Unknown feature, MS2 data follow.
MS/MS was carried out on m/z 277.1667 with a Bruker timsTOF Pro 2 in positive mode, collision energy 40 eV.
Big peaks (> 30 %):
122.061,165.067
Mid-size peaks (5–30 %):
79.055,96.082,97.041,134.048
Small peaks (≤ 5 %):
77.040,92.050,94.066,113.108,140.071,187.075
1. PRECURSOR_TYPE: [M+H]+
2. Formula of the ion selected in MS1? C14H21N4O2+
3. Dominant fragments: 165.067 C8H9N2O2+, 134.048 C7H6N2O+, 122.061 C7H8NO+
4. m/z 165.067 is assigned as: C8H9N2O2+
5. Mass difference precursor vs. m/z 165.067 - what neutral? C6H12N2
6. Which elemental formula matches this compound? C14H20N4O2
7. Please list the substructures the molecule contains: methoxy; primary amine; urea; pyridine; pyrrolidine
8. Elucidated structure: COCc1ccnc(NC(=O)N2CC3CCC3(N)C2)c1
